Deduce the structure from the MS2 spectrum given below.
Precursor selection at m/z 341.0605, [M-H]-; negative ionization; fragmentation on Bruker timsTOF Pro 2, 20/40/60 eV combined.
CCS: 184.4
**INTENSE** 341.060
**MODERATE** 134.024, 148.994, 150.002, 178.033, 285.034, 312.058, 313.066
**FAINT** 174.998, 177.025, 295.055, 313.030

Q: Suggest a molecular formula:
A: C17H14N2O4S
Q: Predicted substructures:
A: amide; lactam; thioether; benzene ring
Q: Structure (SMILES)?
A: O=C1CCSc2ccc(C(=O)Nc3ccc4c(c3)OCO4)cc2N1
Q: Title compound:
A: N-(1,3-dioxaindan-5-yl)-4-oxo-2,3,4,5-tetrahydro-1,5-benzothiazepine-7-carboxamide
